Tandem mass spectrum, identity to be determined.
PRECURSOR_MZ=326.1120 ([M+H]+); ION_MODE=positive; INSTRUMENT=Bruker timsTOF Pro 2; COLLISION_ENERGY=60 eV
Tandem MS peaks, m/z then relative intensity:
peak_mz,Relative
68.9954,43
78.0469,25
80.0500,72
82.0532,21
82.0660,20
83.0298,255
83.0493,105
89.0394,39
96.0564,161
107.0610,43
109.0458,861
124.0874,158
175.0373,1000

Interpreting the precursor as [M+H]+ gives M = 326.1120 - 1.0073, i.e. 325.1047 Da.
Mass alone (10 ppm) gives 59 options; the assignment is C15H14F3N3O2, error +2.8 ppm, RDBE 9.
Fragment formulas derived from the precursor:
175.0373 C8H6F3O+, loss of C7H9N3O
124.0874 C6H10N3+, loss of C9H5F3O2
68.9954 CF3+, loss of C14H15N3O2
Q: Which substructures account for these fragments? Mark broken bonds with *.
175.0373 *Cc1cccc(OC(F)(F)F)c1
124.0874 *Nc1cc(C2CC2)n[nH]1
68.9954 *C(F)(F)F
Candidate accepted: O=C(Cc1cccc(OC(F)(F)F)c1)Nc1cc(C2CC2)n[nH]1, C15H14F3N3O2.
